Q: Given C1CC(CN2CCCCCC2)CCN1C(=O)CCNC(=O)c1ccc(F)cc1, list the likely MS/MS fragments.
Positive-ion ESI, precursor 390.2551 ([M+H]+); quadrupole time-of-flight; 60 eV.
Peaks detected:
[
123.025	100 = C7H4FO+
98.097	50 = C6H12N+
95.030	17 = C6H4F+
112.113	2 = C7H14N+
180.175	2 = C12H22N+
]
Collision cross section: 188.0
